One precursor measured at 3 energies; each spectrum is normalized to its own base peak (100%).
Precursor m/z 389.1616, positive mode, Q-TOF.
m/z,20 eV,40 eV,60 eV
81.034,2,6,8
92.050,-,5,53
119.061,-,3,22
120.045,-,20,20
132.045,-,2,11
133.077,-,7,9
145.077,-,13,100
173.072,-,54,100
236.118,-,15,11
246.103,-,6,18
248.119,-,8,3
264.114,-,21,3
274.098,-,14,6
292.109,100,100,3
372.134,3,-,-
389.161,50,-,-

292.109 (C17H14N3O2+) dominates at low energy and 173.072 (C10H9N2O+) at high energy.
1. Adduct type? [M+H]+
2. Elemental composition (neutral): C22H20N4O3
3. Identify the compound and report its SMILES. Cc1cccn2c(=O)cc(CNc3ccccc3C(=O)NCc3ccco3)nc12
4. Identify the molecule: N-[(furan-2-yl)methyl]-2-[({9-methyl-4-oxo-4H-pyrido[1,2-a]pyrimidin-2-yl}methyl)amino]benzamide
